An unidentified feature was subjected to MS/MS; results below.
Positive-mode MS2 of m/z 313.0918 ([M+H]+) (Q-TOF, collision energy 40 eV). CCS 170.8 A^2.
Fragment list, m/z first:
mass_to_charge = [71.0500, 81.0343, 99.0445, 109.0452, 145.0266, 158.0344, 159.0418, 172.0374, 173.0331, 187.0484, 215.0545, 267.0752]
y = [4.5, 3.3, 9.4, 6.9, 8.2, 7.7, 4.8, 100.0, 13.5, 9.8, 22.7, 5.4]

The [M+H]+ assignment implies a neutral mass of 313.0918 - 1.0073 = 312.0845 Da.
10 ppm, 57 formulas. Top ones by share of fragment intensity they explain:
C11H16F3N2O3P -1.7 ppm, 100%
C14H15F2N2O2P +1.9 ppm, 98%
C13H11F3N4O2 +3.6 ppm, 100%
C15H12N4O4 -4.3 ppm, 96%
C11H8N10O2 +4.3 ppm, 96%
Tied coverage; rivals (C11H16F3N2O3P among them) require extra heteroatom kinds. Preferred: C13H11F3N4O2, +3.6 ppm, RDBE 9.
Which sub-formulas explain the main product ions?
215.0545 C8H6F3N4+, loss of C5H6O2
145.0266 C7H4F3+, loss of C6H8N4O2
109.0452 C7H6F+, loss of C6H6F2N4O2
99.0445 C5H7O2+, loss of C8H5F3N4
71.0500 C4H7O+, loss of C9H5F3N4O
So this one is 2-cyclopropyl-2-{5-[3-(trifluoromethyl)phenyl]-2H-1,2,3,4-tetrazol-2-yl}acetic acid, C13H11F3N4O2, with SMILES O=C(O)C(C1CC1)n1nnc(-c2cccc(C(F)(F)F)c2)n1.
Stereoisomers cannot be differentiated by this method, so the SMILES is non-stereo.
